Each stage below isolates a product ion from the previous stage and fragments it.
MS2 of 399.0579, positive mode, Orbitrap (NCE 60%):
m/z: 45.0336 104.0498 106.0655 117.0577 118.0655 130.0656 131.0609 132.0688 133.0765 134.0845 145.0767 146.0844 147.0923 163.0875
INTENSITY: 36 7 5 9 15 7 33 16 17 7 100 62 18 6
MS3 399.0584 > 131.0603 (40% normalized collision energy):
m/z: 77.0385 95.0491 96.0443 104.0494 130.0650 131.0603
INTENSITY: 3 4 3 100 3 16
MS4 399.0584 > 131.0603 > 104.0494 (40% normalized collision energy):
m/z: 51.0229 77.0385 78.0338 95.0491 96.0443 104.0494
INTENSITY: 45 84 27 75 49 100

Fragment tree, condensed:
C17H17ClFN2O4S+ -(C9H10ClFO4S)-> C8H7N2+ -(CHN)-> C7H6N+
What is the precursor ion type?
[M+H]+
Which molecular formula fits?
C17H16ClFN2O4S
Inferred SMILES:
COCC(=O)N1CCc2c(NS(=O)(=O)c3cc(F)ccc3Cl)cccc21
